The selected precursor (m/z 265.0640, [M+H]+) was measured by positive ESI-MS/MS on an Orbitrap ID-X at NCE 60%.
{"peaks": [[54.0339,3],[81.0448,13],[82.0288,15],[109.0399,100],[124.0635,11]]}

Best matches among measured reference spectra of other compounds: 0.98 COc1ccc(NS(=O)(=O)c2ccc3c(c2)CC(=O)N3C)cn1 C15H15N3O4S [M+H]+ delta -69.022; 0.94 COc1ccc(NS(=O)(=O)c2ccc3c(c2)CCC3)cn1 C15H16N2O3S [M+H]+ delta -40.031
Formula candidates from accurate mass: C12H12N2O3S (-0.5 ppm), C7H13ClN6OS (+2.7 ppm), C6H15Cl2FN4O2 (+4.2 ppm); 22 CHNOPSFCl formulas within 5 ppm
Chemical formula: C12H12N2O3S
Which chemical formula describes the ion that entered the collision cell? C12H13N2O3S+
Can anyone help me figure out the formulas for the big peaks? 124.0635 C6H8N2O+; 109.0399 C5H5N2O+; 81.0448 C4H5N2+
Substructures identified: methoxy, sulfonamide, benzene ring, pyridine
Annotation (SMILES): COc1ccc(NS(=O)(=O)c2ccccc2)cn1
